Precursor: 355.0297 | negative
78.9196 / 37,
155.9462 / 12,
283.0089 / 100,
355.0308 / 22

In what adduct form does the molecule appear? [M-H]-
Neutral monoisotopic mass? 356.0372
Which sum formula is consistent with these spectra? C14H17BrN2O4
m/z 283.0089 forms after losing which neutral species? C3H4O2
Please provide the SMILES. O=C(O)CCN(CC1CCCO1)C(=O)c1cncc(Br)c1
Q: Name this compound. 3-[1-(5-bromopyridin-3-yl)-N-[(oxolan-2-yl)methyl]formamido]propanoic acid
MS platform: Bruker timsTOF Pro 2
Energy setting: 20/40/60 eV combined
Collision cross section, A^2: 176.0
